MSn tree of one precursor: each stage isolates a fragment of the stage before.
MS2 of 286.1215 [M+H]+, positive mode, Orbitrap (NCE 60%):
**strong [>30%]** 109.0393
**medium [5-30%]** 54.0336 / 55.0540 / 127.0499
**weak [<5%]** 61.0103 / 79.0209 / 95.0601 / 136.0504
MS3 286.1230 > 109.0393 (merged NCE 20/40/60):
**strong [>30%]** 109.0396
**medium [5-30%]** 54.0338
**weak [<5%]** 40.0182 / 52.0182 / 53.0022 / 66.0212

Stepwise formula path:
C12H20N3O3S+ -(C7H15NO2S)-> C5H5N2O+
1. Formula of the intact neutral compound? C12H19N3O3S
2. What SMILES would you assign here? CCCN(C(=O)c1ccnn1C)C1CCS(=O)(=O)C1
